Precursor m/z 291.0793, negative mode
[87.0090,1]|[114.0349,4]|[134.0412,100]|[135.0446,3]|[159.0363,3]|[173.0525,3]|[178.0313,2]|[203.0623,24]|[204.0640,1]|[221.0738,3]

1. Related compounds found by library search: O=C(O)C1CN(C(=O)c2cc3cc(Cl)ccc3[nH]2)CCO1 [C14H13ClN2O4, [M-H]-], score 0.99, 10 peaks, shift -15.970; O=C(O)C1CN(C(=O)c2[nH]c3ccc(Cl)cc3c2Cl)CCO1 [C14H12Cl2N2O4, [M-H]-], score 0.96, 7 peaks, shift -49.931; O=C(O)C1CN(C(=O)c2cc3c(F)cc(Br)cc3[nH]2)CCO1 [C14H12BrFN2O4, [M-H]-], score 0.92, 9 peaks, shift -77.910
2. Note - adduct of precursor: [M-H]-
3. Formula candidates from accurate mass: C14H13FN2O4 (+2.2 ppm), C9H19F2O6P (-7.4 ppm), C14H14ClFN4 (-8.6 ppm); 47 CHNOPSFCl formulas within 10 ppm
4. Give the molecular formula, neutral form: C14H13FN2O4
5. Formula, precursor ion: C14H12FN2O4-
6. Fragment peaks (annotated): 221.0738 C11H10FN2O2-; 203.0623 C11H8FN2O-; 173.0525 C10H6FN2-; 134.0412 C8H5FN-; 114.0349 C8H4N-
7. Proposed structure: C(=O)(O)C1CN(C(=O)c2cc3c(F)cccc3[nH]2)CCO1
8. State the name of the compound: 4-(4-fluoro-1H-indole-2-carbonyl)morpholine-2-carboxylic acid
9. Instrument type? Bruker timsTOF Pro 2
10. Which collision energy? 40 eV
11. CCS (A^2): 162.7
